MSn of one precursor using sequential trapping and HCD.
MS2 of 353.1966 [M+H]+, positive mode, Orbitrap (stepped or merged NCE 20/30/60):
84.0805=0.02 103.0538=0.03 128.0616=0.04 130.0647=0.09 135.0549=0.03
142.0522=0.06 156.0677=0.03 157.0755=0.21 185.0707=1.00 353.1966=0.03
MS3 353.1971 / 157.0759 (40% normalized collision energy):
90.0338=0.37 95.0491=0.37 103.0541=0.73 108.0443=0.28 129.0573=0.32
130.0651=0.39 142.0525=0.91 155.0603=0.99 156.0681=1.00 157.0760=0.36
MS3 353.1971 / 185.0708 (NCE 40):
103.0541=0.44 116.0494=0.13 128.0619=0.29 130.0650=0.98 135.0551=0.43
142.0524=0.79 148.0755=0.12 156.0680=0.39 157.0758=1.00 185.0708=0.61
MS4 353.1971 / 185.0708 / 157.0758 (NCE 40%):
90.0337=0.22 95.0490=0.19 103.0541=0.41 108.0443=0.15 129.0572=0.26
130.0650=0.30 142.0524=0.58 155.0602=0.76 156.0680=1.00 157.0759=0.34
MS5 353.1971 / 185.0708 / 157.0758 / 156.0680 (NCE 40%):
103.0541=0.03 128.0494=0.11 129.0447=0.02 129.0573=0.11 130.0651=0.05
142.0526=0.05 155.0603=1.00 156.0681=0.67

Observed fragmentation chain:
C20H25N4O2+, minus C10H16N2O2 gives C10H9N2+
C20H25N4O2+, minus C9H16N2O gives C11H9N2O+, minus CO gives C10H9N2+, minus H gives C10H8N2+
Question: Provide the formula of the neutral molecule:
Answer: C20H24N4O2
Question: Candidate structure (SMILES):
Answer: Cc1cnn(-c2ccc(C(=O)N3CCC(NC(=O)C4CC4)CC3)cc2)c1
